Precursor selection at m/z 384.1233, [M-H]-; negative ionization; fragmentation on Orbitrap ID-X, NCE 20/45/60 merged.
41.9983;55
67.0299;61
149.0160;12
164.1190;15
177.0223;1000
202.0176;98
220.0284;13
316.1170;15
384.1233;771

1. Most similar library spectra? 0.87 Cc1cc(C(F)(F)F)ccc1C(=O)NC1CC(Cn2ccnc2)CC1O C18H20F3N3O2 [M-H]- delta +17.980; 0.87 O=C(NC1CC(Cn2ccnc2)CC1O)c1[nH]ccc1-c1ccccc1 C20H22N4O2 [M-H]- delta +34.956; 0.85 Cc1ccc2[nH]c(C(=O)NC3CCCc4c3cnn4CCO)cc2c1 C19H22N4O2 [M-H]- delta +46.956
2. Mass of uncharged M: 385.1306
3. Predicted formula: C19H20ClN5O2
4. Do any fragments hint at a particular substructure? 41.9983 = cyanate
5. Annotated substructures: amide, alcohol, benzene ring, imidazole, pyrazole, aryl chloride
6. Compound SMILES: OC1CC(Cn2ccnc2)CC1NC(=O)c1cn[nH]c1-c1ccc(Cl)cc1
